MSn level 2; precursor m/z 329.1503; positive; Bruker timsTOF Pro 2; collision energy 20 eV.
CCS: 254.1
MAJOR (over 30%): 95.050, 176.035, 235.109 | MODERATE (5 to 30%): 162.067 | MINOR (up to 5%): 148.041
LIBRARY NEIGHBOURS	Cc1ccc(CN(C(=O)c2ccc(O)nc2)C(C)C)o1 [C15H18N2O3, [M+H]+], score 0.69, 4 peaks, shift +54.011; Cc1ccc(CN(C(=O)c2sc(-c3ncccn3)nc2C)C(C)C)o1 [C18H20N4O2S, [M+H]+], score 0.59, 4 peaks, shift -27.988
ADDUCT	[M+H]+
NEUTRAL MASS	328.1423
FORMULA	C18H20N2O4
FRAGMENTS	235.109 C12H15N2O3+; 176.035 C9H6NO3+; 162.067 C10H10O2+; 95.050 C6H7O+
SMILES	Cc1ccc(CN(C(=O)c2ccc3c(c2)NC(=O)CO3)C(C)C)o1
